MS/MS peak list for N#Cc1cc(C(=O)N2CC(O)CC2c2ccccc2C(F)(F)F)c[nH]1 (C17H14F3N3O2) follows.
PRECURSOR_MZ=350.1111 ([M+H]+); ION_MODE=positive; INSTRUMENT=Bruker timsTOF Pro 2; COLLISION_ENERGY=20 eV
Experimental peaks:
strong (>30%): 192.0823 [C11H11FNO+] 330.1056 [C17H14F2N3O2+] 350.1117 [C17H15F3N3O2+]
medium (5-30%): 119.0246 212.0887 [C11H12F2NO+] 214.0844 [C11H11F3N+]
weak (<5%): 172.0763 194.0782
Collision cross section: 178.2
